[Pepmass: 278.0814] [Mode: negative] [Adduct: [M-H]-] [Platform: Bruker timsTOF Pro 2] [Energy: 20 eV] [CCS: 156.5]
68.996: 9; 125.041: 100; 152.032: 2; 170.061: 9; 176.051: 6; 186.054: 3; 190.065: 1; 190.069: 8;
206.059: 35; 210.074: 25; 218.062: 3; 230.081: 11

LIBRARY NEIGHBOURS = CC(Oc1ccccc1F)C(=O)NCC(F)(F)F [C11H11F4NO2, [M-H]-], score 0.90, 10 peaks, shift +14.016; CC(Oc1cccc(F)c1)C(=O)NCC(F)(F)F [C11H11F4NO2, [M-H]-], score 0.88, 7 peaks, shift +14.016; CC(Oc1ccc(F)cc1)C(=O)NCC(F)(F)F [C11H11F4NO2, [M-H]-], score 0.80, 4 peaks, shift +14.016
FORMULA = C12H13F4NO2
SMILES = Cc1ccc(F)c(OC(C)C(=O)NCC(F)(F)F)c1
NAME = 2-(2-fluoro-5-methylphenoxy)-N-(2,2,2-trifluoroethyl)propanamide
